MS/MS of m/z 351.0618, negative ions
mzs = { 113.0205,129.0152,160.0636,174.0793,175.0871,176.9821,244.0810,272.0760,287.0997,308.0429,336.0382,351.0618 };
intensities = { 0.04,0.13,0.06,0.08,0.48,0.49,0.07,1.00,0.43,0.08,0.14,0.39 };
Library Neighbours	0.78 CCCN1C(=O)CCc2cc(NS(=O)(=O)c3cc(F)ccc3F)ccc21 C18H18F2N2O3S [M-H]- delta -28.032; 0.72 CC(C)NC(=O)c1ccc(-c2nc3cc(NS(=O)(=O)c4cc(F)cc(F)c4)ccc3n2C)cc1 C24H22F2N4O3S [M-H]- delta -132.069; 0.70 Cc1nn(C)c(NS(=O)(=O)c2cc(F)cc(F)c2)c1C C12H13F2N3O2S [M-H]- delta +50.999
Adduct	[M-H]-
Formula	C16H14F2N2O3S
Fragments	336.0382 C15H10F2N2O3S-, 308.0429 C14H10F2N2O2S-, 175.0871 C10H11N2O-, 174.0793 C10H10N2O-, 160.0636 C9H8N2O-, 113.0205 C6H3F2-
Rdbe	10
Groups	lactam, aniline nitrogen, sulfonamide, benzene ring, aryl fluoride
Smiles	CN1C(=O)CCc2cc(NS(=O)(=O)c3cc(F)cc(F)c3)ccc21
Name	3,5-difluoro-N-(1-methyl-2-oxo-1,2,3,4-tetrahydroquinolin-6-yl)benzene-1-sulfonamide
Instrument	Orbitrap ID-X
Collision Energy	45% (normalized)
